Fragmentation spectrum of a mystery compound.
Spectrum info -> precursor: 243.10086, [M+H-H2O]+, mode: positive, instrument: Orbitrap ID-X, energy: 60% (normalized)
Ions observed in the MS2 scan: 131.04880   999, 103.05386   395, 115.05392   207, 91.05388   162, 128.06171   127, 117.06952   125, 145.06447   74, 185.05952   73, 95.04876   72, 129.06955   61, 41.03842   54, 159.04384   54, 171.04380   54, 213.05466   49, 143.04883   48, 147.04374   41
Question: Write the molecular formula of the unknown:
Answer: C15H16O4
Question: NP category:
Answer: Shikimates and Phenylpropanoids; Coumarins; Simple coumarins
Question: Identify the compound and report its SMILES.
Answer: COc1ccc2ccc(=O)oc2c1CC=C(C)CO
Question: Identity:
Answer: Micromarin F
